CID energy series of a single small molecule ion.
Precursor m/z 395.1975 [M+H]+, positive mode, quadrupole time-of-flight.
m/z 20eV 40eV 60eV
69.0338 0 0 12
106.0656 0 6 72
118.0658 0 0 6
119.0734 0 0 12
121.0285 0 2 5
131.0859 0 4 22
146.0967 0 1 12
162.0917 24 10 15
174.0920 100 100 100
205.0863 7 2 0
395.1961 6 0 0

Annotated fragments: 174.0920 C11H12NO+, 162.0917 C10H12NO+, 146.0967 C10H12N+, 131.0859 C10H11+, 119.0734 C8H9N+, 106.0656 C7H8N+, 69.0338 C4H5O+. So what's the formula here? C23H26N2O4. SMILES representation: O=C(NCc1ccc(N2CCCC2=O)cc1)c1ccc(OCC2CCCO2)cc1.
